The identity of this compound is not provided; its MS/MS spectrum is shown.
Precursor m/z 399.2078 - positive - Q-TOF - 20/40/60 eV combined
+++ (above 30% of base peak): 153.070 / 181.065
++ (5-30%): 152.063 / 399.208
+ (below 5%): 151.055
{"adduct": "[M+H]+", "formula": "C26H26N2O2", "smiles": "O=C(NCc1ccccc1)C1CCN(C(=O)c2ccccc2-c2ccccc2)CC1"}
